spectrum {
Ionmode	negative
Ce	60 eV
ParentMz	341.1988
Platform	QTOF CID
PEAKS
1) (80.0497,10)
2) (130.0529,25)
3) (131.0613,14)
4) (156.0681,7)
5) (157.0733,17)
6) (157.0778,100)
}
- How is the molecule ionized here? [M-H]-
- What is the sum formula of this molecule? C19H26N4O2
- Functional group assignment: urea, benzene ring, pyrrolidine, imidazole
- Proposed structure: O=C(NCCCc1nc2ccccc2[nH]1)N1CCC2(CCOCC2)C1
- Which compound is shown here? N-[3-(1H-1,3-benzodiazol-2-yl)propyl]-8-oxa-2-azaspiro[4.5]decane-2-carboxamide
